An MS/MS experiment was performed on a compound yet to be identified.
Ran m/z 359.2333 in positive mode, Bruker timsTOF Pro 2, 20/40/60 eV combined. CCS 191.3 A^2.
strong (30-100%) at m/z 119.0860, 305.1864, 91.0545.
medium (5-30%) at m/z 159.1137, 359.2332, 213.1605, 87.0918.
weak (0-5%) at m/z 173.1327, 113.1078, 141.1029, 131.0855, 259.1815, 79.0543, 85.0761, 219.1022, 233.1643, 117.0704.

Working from [M+H]+: M = 359.2333 - 1.0073 = 358.2260 Da.
Taking C21H30N2O3 from the 29 candidates at 10 ppm (+1.1 ppm error, RDBE 8).
Explained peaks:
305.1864 C17H25N2O3+, loss of C4H6
213.1605 C11H21N2O2+, loss of C10H10O
159.1137 C7H15N2O2+, loss of C14H16O
119.0860 C9H11+, loss of C12H20N2O3
113.1078 C6H13N2+, loss of C15H18O3
87.0918 C4H11N2+, loss of C17H20O3
Parts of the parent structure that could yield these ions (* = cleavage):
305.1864 *OC(C)C(=O)N1CCN(C(=O)C(C)(C)c2ccccc2)CC1
213.1605 *N1CCN(C(=O)C(C)OCC2CC2)CC1
159.1137 *OC(C)C(=O)N1CCN(*)CC1
119.0860 *C(C)(C)c1ccccc1
The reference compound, CC(OCC1CC1)C(=O)N1CCN(C(=O)C(C)(C)c2ccccc2)CC1, has the formula C21H30N2O3.
